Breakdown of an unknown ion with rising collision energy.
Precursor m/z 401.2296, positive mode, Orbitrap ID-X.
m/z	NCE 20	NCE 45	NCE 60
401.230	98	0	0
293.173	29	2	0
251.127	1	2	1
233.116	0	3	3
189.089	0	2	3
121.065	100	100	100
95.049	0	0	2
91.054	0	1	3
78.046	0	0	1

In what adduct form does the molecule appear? [M+H]+. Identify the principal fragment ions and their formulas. 293.173 C13H21N6O2+; 121.065 C8H9O+. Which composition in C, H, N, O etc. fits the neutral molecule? C20H28N6O3. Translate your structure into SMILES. COc1ccc(CNc2nc(N(CCO)CCO)nc3c2ncn3C(C)C)cc1.
